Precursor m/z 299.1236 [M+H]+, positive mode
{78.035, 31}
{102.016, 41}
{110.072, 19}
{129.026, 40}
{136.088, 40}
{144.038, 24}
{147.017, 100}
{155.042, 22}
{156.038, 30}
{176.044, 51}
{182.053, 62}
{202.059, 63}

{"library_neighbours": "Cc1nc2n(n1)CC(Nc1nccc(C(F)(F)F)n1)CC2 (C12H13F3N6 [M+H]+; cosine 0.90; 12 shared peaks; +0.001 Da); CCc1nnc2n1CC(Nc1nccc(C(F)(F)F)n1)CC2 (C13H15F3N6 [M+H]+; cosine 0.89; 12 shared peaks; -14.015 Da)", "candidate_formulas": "C11H18ClF3N4 (-3.0 ppm), C12H13F3N6 (+3.2 ppm), C13H21ClF2O3 (+5.3 ppm), C13H27ClOS2 (-9.6 ppm), C15H20FO3P (+9.8 ppm); 39 CHNOPSFCl formulas within 10 ppm", "formula": "C12H13F3N6", "smiles": "Cc1nnc2n1CC(Nc1nccc(C(F)(F)F)n1)CC2", "instrument": "Bruker timsTOF Pro 2", "collision_energy": "60 eV"}
